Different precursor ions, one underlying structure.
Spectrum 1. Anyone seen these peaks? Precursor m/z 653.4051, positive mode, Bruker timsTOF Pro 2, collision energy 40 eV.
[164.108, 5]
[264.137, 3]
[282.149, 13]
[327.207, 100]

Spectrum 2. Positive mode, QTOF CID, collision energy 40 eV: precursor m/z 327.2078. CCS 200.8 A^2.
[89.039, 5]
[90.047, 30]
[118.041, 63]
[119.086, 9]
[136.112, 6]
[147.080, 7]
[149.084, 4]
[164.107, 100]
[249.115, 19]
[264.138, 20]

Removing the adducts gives 326.1989 from 653.4051 as [2M+H]+, 326.2005 from 327.2078 as [M+H]+.
Formula: C20H26N2O2
Fragments: from the [2M+H]+ precursor, 327.207 C20H27N2O2+; 282.149 C18H20NO2+; 164.108 C10H14NO+
Smiles: CN(C)Cc1ccc(C(=O)Nc2cc(C(C)(C)C)ccc2O)cc1
